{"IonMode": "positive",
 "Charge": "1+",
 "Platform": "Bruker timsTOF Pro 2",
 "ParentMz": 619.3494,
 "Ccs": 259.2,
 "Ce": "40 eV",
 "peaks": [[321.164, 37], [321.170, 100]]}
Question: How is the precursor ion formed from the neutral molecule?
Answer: [2M+Na]+
Question: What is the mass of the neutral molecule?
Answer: 298.1794
Question: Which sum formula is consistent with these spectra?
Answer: C17H22N4O
Question: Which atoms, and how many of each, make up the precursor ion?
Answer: C34H44N8NaO2+
Question: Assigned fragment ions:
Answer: 321.170 C17H22N4NaO+
Question: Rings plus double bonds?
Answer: 9
